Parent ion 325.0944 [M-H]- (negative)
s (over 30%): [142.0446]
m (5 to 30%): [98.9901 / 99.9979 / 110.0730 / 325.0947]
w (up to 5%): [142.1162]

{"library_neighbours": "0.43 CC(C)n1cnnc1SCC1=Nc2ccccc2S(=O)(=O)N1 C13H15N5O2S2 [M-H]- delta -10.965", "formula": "C14H16F2N4OS", "smiles": "c1nnc(SCCC(=O)Nc2cc(F)cc(F)c2)n1C(C)C", "instrument": "Bruker timsTOF Pro 2", "collision_energy": "20/40/60 eV combined", "ccs": "176.8"}
